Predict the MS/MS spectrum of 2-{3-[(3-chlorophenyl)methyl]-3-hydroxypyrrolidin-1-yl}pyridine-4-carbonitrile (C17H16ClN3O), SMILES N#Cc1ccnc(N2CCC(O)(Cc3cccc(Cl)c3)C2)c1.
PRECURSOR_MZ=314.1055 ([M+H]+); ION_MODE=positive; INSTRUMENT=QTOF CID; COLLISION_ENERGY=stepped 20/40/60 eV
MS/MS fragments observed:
[89.039,9](C7H5+) [99.000,5] [103.030,6](C6H3N2+) [104.037,7](C6H4N2+) [125.016,82](C7H6Cl+) [129.070,5](C10H9+) [130.078,5](C10H10+) [132.056,22](C7H6N3+) [141.071,5](C11H9+) [142.078,9](C11H10+) [143.061,4](C8H12Cl+) [144.056,54](C8H6N3+) [155.061,8](C9H12Cl+) [156.057,6](C8H11ClN+) [165.047,3](C10H10Cl+) [170.072,42](C10H8N3+) [171.079,22] [177.047,14](C11H10Cl+) [296.096,100](C17H15ClN3+) [314.106,39](C17H17ClN3O+)
